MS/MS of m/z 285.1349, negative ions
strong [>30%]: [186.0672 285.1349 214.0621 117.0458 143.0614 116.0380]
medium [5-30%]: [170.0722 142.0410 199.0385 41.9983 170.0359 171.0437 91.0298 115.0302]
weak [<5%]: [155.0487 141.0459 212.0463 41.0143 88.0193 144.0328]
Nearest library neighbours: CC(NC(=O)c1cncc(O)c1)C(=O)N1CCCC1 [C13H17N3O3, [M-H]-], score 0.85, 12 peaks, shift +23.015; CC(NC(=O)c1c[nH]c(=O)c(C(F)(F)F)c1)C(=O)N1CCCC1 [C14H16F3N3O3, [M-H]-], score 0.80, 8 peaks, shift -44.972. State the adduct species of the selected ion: [M-H]-. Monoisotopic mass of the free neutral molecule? 286.1430. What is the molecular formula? C15H18N4O2. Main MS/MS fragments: 214.0621 C11H8N3O2-, 186.0672 C10H8N3O-, 117.0458 C7H5N2-. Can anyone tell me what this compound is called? N-[1-oxo-1-(pyrrolidin-1-yl)propan-2-yl]-1H-indazole-6-carboxamide. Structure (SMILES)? CC(NC(=O)c1ccc2cn[nH]c2c1)C(=O)N1CCCC1. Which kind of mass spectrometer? Orbitrap ID-X, MSn scans merged into one pseudo-MS2. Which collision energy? NCE 20/40/45/60 merged.
